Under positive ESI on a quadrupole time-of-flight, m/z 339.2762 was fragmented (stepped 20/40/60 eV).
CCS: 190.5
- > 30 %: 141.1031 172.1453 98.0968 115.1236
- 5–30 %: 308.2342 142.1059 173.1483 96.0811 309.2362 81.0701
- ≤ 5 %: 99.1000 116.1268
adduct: [M+H]+
neutral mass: 338.2682
formula: C18H34N4O2
fragments: 308.2342 C17H30N3O2+, 172.1453 C8H18N3O+, 141.1031 C7H13N2O+, 115.1236 C6H15N2+, 98.0968 C6H12N+, 96.0811 C6H10N+, 81.0701 C6H9+
rdbe: 4
groups: urea; piperidine
smiles: CCC1CCCCC1CNC(=O)N1CCCCC1CNC(=O)NC
